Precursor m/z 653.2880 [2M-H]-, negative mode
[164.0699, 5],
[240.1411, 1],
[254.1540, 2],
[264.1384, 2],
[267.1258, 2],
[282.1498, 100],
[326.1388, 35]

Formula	C19H21NO4
Fragments	326.1388 C19H20NO4-; 282.1498 C18H20NO2-; 164.0699 C9H10NO2-
Rdbe	10
Groups	carboxylic acid; amide; benzene ring; piperidine; furan
Smiles	Cc1cc(C(=O)N2CCC(C(=O)O)(c3ccccc3)CC2)c(C)o1
Instrument	Bruker timsTOF Pro 2
Collision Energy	20/40/60 eV combined
Ccs	269.6
